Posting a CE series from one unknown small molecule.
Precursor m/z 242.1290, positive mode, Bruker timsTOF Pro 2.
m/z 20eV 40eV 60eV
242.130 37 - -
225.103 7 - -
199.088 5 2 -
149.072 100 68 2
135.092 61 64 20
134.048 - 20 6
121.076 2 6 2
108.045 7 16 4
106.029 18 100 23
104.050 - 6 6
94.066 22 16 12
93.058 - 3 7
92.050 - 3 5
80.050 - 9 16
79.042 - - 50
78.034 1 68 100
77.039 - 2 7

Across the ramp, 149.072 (C8H9N2O+) is the base peak at the low end and 78.034 (C5H4N+) at the high end.
Which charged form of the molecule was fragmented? [M+H]+. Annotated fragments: 149.072 C8H9N2O+; 135.092 C8H11N2+; 134.048 C7H6N2O+; 108.045 C6H6NO+; 106.029 C6H4NO+; 94.066 C6H8N+; 80.050 C5H6N+; 79.042 C5H5N+. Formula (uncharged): C14H15N3O. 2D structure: CC1c2cccn2CCN1C(=O)c1cccnc1.
